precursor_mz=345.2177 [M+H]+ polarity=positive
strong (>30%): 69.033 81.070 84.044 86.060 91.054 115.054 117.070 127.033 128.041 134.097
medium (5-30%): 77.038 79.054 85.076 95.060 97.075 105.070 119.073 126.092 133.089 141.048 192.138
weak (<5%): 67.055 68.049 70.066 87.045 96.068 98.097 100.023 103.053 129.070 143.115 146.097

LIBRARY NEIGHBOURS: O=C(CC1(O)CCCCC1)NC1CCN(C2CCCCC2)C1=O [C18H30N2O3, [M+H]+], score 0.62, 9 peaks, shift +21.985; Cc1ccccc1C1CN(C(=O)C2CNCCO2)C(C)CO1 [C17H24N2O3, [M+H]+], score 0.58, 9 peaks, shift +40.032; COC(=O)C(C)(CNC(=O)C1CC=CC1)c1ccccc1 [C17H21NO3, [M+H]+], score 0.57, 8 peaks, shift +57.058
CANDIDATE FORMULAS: C20H28N2O3 (+1.3 ppm), C18H33O4P (-3.6 ppm), C10H29FN8O2S (-4.1 ppm); 27 CHNOPSFCl formulas within 10 ppm
FORMULA: C20H28N2O3
PRECURSOR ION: C20H29N2O3+
DIAGNOSTIC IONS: 91.054 = benzyl/tropylium
SMILES: CC1COC(c2ccccc2)C(C)N1C(=O)CCCNC(=O)C1CC1
INSTRUMENT: Bruker timsTOF Pro 2
COLLISION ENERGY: 60 eV
CCS: 187.4
